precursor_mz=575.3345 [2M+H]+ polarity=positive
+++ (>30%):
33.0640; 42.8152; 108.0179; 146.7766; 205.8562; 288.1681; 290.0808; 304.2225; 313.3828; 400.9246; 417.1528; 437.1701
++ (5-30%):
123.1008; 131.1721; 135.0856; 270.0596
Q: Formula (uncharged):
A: C16H21N3O2
Q: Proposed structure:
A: CCOc1ccc(NC(=O)c2cc(CC(C)C)n[nH]2)cc1
Q: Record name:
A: N-(4-ethoxyphenyl)-3-(2-methylpropyl)-1H-pyrazole-5-carboxamide
Q: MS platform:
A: Bruker timsTOF Pro 2
Q: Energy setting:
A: 20 eV
Q: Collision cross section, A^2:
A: 252.5
